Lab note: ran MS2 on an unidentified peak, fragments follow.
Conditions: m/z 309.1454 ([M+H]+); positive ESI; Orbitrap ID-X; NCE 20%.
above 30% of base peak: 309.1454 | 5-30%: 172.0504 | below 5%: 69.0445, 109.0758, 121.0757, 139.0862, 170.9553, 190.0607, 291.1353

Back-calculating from [M+H]+, 309.1454 - 1.0073 yields a neutral mass of 308.1381 Da.
Against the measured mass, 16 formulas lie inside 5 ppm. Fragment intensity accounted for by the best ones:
C16H16N6O -1.4 ppm, 89%
C8H18ClFN10 -2.3 ppm, 76%
C13H25FN2OS2 -3.6 ppm, 74%
C16H16N6O accounts for m/z 291.1353 as C16H15N6+, something the runner-up C8H18ClFN10 cannot do.
C16H16N6O was retained as the molecular formula: -1.4 ppm, RDBE 12, best fragment agreement.
So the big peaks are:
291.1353 C16H15N6+, loss of water (H2O)
172.0504 C9H6N3O+, loss of C7H11N3
121.0757 C7H9N2+, loss of C9H8N4O
Fragment-to-structure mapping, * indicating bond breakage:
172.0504 *C(=O)c1cnn(-c2ccccc2)n1
121.0757 *CC(C*)Cn1ccnc1
Spectrum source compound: O=C(c1cnn(-c2ccccc2)n1)N1CC(Cn2ccnc2)C1, C16H16N6O.
